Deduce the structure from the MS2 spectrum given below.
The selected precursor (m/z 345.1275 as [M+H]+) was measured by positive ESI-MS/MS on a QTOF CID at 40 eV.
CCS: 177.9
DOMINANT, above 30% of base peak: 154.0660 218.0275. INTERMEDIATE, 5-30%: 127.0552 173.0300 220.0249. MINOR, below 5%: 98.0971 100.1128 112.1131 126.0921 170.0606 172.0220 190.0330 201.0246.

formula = C18H20N2O3S
smiles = CC1CCCN(C(=O)CN2c3cccc4cccc(c34)S2(=O)=O)C1
